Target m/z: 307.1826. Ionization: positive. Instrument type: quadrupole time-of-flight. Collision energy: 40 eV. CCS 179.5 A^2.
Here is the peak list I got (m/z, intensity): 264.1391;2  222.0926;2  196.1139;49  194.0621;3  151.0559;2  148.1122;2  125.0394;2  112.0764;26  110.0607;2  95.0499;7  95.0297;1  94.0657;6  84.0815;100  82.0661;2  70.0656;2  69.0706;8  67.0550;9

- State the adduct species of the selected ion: [M+H]+
- Molecular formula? C17H23FN2O2
- Which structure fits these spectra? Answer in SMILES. NC1CCCC1C(=O)N1CCC(Oc2ccc(F)cc2)CC1
